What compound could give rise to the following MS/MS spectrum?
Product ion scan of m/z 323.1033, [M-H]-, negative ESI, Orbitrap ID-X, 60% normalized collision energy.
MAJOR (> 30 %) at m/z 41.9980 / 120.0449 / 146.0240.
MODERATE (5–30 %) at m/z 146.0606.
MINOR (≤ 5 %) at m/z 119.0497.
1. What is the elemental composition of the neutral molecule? C18H16N2O4
2. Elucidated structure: O=C1c2ccccc2C(O)N1CCN1C(=O)c2ccccc2C1O
